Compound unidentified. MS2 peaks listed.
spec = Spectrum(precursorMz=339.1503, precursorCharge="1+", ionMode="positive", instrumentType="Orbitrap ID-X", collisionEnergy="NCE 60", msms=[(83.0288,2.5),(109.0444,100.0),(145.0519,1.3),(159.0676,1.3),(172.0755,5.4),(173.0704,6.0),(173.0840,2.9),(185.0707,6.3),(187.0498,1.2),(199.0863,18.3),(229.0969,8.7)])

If [M+H]+ is correct, the neutral compound is 339.1503 - 1.0073 = 338.1430 Da.
28 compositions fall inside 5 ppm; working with C20H19FN2O2 (-0.1 ppm; RDBE 12).
The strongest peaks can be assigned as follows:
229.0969 C13H13N2O2+, loss of C7H7F
199.0863 C12H11N2O+, loss of C8H9FO
185.0707 C11H9N2O+, loss of C9H11FO
173.0704 C10H9N2O+, loss of C10H11FO
109.0444 C7H6F+, loss of C13H14N2O2; fluorobenzyl
Verdict: c1(N2CCOCC2)ccc2cccc(OCc3ccc(F)cc3)c2n1 (formula C20H19FN2O2).
